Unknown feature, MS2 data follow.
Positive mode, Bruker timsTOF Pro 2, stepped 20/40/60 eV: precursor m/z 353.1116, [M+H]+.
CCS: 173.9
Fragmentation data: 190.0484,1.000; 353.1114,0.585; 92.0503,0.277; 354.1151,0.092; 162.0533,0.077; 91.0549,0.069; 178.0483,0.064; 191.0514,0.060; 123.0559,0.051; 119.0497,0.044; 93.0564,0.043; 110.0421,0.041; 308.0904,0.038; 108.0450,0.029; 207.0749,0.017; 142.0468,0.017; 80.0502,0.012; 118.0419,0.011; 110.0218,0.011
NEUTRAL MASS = 352.1035
PRECURSOR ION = C17H16F3N2O3+
FORMULA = C17H15F3N2O3
RDBE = 10
GROUPS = amide, benzene ring, pyridine, trifluoromethyl
NAME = N-{[2-(2,2,2-trifluoroethoxy)pyridin-3-yl]methyl}-2,3-dihydro-1-benzofuran-2-carboxamide
SMILES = O=C(NCc1cccnc1OCC(F)(F)F)C1Cc2ccccc2O1
